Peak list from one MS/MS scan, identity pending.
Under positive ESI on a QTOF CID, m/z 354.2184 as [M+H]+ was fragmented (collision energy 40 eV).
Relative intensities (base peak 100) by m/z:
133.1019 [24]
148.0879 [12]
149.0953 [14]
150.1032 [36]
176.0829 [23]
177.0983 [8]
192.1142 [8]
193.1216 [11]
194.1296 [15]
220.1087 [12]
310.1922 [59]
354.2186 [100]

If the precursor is [M+H]+, then M = 354.2184 - 1.0073 = 353.2111 Da.
There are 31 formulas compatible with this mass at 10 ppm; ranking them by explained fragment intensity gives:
C18H28FN3O3 -1.0 ppm, 96%
C21H27N3O2 +2.3 ppm, 96%
C19H32NO3P -2.4 ppm, 96%
C20H32ClNO2 -2.9 ppm, 96%
C16H28ClN7 +4.7 ppm, 96%
Coverage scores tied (C21H27N3O2, C16H28ClN7); formula set to C21H27N3O2 (+2.3 ppm, RDBE 10).
Fragments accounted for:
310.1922 C19H24N3O+, loss of C2H4O
220.1087 C11H14N3O2+, loss of C10H14
194.1296 C10H16N3O+, loss of C11H12O
176.0829 C9H10N3O+, loss of C12H18O
150.1032 C8H12N3+, loss of C13H16O2
149.0953 C10H13O+, loss of C11H15N3O
133.1019 C10H13+, loss of C11H15N3O2
Substructures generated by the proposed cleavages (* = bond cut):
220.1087 *C(=O)Nc1ccc(N2CCOCC2)nc1C
194.1296 *Nc1ccc(N2CCOCC2)nc1C
176.0829 *Nc1ccc(N2CCOCC2)nc1*
133.1019 *Cc1c(C)cc(C)cc1C
Spectrum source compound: Cc1cc(C)c(CC(=O)Nc2ccc(N3CCOCC3)nc2C)c(C)c1, C21H27N3O2.
